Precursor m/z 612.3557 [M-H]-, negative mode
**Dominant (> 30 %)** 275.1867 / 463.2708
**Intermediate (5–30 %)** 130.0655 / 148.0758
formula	C36H47N5O4
precursor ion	C36H46N5O4-
fragments	463.2708 C27H35N4O3-, 275.1867 C15H23N4O-
class	Amino acids, peptides, and analogues
groups	amide, alcohol, tertiary amine, benzene ring, pyridine, piperazine
smiles	CC(C)(C)NC(=O)C1CN(Cc2cccnc2)CCN1CC(O)CC(Cc1ccccc1)C(=O)NC1c2ccccc2CC1O
name	indinavir
instrument	Orbitrap ID-X
collision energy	NCE 30%
